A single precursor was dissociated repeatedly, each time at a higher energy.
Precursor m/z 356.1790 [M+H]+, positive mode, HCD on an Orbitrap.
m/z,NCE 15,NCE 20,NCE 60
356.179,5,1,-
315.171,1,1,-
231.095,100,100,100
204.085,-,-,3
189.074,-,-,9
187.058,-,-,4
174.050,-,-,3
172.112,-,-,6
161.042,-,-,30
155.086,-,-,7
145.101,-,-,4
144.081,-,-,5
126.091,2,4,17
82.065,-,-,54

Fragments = 231.095 C13H15N2S+; 126.091 C7H12NO+; 82.065 C5H8N+
Formula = C20H25N3OS
Name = N-[4-(2,3-dihydro-1H-inden-5-yl)-5-methyl-1,3-thiazol-2-yl]-3-(pyrrolidin-3-yl)propanamide
Smiles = Cc1sc(NC(=O)CCC2CCNC2)nc1-c1ccc2c(c1)CCC2
